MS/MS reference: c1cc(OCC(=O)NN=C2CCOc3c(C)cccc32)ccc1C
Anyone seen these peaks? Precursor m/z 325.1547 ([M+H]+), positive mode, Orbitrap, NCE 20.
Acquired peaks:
strong (>30%): 189.1024 325.1548
medium (5-30%): 160.0758 175.0869 217.0974 218.1051 307.1445
weak (<5%): 121.0648 146.0602 162.0914 177.1024
